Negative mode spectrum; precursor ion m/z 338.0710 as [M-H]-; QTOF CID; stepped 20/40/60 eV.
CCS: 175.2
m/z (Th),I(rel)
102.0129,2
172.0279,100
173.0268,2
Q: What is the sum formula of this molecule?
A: C15H15ClFN3O3
Q: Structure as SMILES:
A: CCn1ncc(Cl)c1C(=O)NCC(C(=O)O)c1ccc(F)cc1
